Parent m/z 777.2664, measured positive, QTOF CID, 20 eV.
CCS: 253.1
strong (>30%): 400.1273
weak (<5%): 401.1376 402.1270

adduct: [2M+Na]+
neutral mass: 377.1376
formula: C21H19N3O4
fragments: 400.1273 C21H19N3NaO4+
